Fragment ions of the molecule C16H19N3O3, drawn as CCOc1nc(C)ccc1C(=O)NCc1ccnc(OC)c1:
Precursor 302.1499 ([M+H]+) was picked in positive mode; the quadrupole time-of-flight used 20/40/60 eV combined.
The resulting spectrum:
<pre>
(78.0344,3) [C5H4N+];
(80.0500,7) [C5H6N+];
(95.0608,8) [C5H7N2+];
(108.0447,9) [C6H6NO+];
(110.0604,6) [C6H8NO+];
(122.0608,3) [C7H8NO+];
(123.0557,27) [C6H7N2O+];
(136.0398,53) [C7H6NO2+];
(137.0718,7) [C7H9N2O+];
(138.0792,14) [C7H10N2O+];
(139.0871,15) [C7H11N2O+];
(164.0711,18) [C9H10NO2+];
(197.0742,4);
(212.0823,3) [C12H10N3O+];
(213.0895,4);
(241.0847,12);
(269.1169,3) [C15H15N3O2+];
(274.1193,10) [C14H16N3O3+];
(302.1506,100) [C16H20N3O3+]
</pre>
Ion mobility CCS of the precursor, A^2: 177.1
